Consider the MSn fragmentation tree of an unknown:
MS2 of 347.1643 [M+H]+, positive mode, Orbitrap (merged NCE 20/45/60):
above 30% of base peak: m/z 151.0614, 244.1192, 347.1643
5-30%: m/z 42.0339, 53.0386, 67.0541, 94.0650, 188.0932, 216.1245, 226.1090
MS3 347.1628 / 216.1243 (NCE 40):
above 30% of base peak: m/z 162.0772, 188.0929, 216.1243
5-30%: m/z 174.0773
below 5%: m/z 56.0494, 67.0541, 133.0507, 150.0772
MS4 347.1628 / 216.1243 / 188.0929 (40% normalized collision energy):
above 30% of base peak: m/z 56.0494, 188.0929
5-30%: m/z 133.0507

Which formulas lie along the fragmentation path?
C16H23N6OS+, minus C5H9NOS gives C11H14N5+, minus C2H4 gives C9H10N5+
1. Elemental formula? C16H22N6OS
2. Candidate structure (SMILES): Cn1ncc2c(N3CCCC(C(=O)N4CCSCC4)C3)ncnc21
3. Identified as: 4-(1-{1-methyl-1H-pyrazolo[3,4-d]pyrimidin-4-yl}piperidine-3-carbonyl)thiomorpholine
